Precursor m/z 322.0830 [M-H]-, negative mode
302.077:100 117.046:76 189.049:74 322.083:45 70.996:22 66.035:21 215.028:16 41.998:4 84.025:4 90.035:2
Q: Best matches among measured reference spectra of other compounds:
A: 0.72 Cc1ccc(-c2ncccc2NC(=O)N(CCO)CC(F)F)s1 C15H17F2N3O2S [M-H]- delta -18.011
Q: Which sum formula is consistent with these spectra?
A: C15H15F2N3OS
Q: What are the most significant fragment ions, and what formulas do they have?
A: 302.077 C15H13FN3OS-, 215.028 C11H7N2OS-, 189.049 C10H9N2S-, 117.046 C7H5N2-, 84.025 C4H3FN-, 66.035 C4H4N-, 41.998 CNO-
Q: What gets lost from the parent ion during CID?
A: FH (hydrogen fluoride) to 302.077
Q: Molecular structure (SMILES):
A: Cc1csc(-c2ccc(NC(=O)N3CCC(F)(F)C3)cc2)n1
Q: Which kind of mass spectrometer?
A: Orbitrap ID-X, MSn scans merged into one pseudo-MS2
Q: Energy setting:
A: NCE 20/30/40/60 merged
